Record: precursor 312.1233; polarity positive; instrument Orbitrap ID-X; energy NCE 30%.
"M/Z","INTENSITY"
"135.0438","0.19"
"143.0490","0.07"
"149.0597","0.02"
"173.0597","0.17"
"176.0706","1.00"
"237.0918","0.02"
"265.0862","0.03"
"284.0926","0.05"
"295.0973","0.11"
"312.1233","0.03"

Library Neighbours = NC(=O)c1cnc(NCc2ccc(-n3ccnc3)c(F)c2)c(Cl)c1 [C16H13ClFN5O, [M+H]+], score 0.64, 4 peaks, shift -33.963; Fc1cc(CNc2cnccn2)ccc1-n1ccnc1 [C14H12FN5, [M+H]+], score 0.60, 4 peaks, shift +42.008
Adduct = [M+H]+
Neutral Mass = 311.1158
Candidate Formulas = C18H17NO4 (+0.9 ppm), C10H18F5NO4 (+1.4 ppm), C16H19F2NOS (+1.5 ppm); 17 CHNOPSFCl formulas within 5 ppm
Formula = C18H17NO4
Smiles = c1cc2c(cc1CC1NCCc3cc4c(cc31)OCO4)OCO2
